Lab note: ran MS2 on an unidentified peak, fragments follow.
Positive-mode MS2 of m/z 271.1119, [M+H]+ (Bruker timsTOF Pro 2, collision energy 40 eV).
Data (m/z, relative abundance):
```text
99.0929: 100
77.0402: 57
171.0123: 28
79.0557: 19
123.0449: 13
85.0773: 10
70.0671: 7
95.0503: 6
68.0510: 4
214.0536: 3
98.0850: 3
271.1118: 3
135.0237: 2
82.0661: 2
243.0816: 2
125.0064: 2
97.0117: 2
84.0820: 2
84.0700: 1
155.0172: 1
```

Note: [M+H]+ assumed; M = 271.1119 - 1.0073 = 270.1046 Da.
28 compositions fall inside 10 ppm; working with C12H18N2O3S (+3.0 ppm; RDBE 5).
Explained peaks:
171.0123 C7H7O3S+, loss of C5H12N2
99.0929 C5H11N2+, loss of C7H8O3S
95.0503 C6H7O+, loss of C6H12N2O2S
85.0773 C4H9N2+, loss of C8H10O3S
79.0557 C6H7+, loss of C6H12N2O3S
77.0402 C6H5+, loss of C6H14N2O3S; phenyl
68.0510 C4H6N+, loss of C8H13NO3S
Correct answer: COc1ccccc1S(=O)(=O)N1CCCNCC1 with formula C12H18N2O3S
